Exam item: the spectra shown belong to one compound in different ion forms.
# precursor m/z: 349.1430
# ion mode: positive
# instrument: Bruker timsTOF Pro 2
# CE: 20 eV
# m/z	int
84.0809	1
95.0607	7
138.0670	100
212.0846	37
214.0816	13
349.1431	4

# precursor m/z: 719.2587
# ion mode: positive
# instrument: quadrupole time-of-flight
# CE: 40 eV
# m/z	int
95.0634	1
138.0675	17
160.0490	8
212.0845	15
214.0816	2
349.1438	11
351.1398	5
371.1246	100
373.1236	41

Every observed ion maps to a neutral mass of 348.1357 from 349.1430 as [M+H]+, 348.1347 from 719.2587 as [2M+Na]+.
Formula	C17H21ClN4O2
Fragments	from the [2M+Na]+ precursor, 371.1246 C17H21ClN4NaO2+; 212.0845 C11H15ClNO+; 160.0490 C6H7N3NaO+
Smiles	Cn1ccnc1CNC(=O)N1CCC(Oc2ccccc2Cl)CC1
Name	4-(2-chlorophenoxy)-N-[(1-methyl-1H-imidazol-2-yl)methyl]piperidine-1-carboxamide
